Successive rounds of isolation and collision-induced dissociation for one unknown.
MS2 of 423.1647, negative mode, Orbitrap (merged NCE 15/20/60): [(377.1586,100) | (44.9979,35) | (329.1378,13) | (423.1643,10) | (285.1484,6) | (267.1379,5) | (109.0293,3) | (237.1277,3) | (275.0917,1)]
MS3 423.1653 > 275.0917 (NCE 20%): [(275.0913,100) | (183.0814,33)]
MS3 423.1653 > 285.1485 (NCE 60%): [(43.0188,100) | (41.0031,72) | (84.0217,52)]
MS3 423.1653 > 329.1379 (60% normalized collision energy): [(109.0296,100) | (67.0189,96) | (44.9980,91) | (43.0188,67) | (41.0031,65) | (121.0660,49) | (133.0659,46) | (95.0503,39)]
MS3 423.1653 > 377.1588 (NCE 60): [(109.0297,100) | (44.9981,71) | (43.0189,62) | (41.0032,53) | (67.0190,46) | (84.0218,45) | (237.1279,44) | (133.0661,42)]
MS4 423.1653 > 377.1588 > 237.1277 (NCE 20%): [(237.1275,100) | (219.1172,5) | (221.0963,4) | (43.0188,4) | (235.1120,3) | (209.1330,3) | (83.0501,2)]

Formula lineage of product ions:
C21H27O9- -(C6H12O4)-> C15H15O5-
C21H27O9- -(C3H6O6)-> C18H21O3-
C21H27O9- -(C2H6O4)-> C19H21O5-
C21H27O9- -(CH2O2)-> C20H25O7-
Anyone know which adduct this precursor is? [M+HCOO]-
Elemental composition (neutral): C20H26O7
Which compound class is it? Organoheterocyclic compounds > Lactones > Gamma butyrolactones
Resolved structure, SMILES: CC1CC2OCC3(O)CCC(O)C(C14CC(c1ccoc1)OC4=O)C23CO
What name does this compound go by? challenge-201
